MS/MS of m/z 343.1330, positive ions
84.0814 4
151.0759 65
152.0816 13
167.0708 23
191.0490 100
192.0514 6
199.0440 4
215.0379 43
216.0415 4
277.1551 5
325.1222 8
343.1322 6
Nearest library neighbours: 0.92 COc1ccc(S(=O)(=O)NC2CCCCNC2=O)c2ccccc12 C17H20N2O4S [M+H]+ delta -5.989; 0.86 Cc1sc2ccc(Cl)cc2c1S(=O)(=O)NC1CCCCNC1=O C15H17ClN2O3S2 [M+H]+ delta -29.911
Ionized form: [M+H]+
Top-ranked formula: C15H22N2O5S
Annotate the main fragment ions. 325.1222 C15H21N2O4S+, 215.0379 C9H11O4S+, 199.0440 C9H11O3S+, 151.0759 C9H11O2+, 84.0814 C5H10N+
Putative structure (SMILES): COc1cc(C)c(S(=O)(=O)NC2CCCCNC2=O)cc1OC
Instrument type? Bruker timsTOF Pro 2
Energy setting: 20 eV
CCS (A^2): 180.6
